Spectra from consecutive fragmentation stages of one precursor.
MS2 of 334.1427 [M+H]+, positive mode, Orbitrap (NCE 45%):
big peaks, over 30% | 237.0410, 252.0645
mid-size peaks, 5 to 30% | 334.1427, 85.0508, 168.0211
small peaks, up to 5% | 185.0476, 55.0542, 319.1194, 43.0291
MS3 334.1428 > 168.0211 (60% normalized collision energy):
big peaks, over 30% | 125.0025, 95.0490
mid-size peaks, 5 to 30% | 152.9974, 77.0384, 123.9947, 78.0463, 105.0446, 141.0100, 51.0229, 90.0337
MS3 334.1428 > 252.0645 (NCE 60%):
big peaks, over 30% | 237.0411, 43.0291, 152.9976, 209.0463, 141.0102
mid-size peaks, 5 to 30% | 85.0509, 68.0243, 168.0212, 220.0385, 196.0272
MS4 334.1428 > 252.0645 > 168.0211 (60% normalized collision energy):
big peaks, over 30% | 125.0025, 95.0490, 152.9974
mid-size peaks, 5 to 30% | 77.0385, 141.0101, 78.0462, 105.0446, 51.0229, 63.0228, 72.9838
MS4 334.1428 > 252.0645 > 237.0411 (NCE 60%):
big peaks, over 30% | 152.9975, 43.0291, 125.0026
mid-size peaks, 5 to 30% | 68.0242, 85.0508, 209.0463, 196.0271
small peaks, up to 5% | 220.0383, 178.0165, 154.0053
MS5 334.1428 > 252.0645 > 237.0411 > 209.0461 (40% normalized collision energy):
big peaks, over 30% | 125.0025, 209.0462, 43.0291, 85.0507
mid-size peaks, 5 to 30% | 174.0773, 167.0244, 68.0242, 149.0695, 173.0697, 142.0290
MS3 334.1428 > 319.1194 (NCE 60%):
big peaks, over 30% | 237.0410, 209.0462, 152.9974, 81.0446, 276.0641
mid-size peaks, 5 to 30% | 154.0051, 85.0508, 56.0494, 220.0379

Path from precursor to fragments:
C16H21ClN5O+ -(C6H10)-> C10H11ClN5O+ -(CH3)-> C9H8ClN5O+ -(CO)-> C8H8ClN5+
C16H21ClN5O+ -(CH3)-> C15H18ClN5O+
Q: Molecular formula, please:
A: C16H20ClN5O
Q: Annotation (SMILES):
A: n1c(N)nc(NC2CCCCC2)nc1-c1cc(Cl)ccc1OC
